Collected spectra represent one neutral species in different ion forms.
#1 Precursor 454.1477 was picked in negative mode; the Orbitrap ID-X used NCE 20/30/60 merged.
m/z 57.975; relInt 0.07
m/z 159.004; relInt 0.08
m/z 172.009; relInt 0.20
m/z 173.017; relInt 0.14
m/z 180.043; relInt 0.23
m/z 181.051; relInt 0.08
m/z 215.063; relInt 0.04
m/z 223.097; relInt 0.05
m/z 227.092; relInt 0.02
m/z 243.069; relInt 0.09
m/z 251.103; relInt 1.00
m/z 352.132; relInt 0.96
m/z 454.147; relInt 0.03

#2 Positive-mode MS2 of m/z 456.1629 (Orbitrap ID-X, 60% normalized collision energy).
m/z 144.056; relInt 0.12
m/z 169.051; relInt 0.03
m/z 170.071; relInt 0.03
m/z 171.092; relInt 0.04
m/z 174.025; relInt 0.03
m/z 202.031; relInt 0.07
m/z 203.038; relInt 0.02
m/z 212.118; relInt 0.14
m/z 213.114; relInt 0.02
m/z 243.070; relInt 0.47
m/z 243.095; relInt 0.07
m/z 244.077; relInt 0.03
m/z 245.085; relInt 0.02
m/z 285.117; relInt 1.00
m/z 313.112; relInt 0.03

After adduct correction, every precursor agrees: 455.1550 from 454.1477 as [M-H]-, 455.1556 from 456.1629 as [M+H]+.
Question: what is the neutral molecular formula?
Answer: C21H25N7OS2
Question: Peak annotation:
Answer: from the [M+H]+ precursor, 313.112 C16H17N4OS+, 285.117 C15H17N4S+, 243.070 C12H11N4S+, 202.031 C9H6N4S+
Question: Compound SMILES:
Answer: CCCc1nnc(NC(=O)C(CC)Sc2nnc3c4ccccc4n(CCC)c3n2)s1
Question: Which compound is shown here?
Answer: N-(5-propyl-1,3,4-thiadiazol-2-yl)-2-[(5-propyl-5H-[1,2,4]triazino[5,6-b]indol-3-yl)sulfanyl]butanamide
